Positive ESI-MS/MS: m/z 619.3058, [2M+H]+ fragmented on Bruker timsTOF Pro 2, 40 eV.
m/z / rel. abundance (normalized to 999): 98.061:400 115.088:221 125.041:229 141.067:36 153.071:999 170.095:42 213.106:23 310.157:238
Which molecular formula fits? C15H20FN3O3
Give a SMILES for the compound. CCOc1ccc(CNC(=O)NC2CC(=O)N(C)C2)cc1F
